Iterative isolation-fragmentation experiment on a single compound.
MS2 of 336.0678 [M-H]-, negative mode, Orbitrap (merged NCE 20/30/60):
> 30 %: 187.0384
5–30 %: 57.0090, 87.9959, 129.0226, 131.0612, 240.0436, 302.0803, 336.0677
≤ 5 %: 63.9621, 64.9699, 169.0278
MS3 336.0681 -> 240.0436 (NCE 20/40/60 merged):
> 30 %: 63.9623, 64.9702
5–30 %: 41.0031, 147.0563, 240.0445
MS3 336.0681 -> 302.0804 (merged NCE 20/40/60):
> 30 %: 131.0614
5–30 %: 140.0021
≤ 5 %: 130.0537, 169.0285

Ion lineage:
C14H15ClN5OS- -(H2S)-> C14H13ClN5O-
Based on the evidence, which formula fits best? C14H16ClN5OS. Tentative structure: Cc1ccc(NC(=S)NNC(=O)c2c(Cl)c(C)nn2C)cc1.
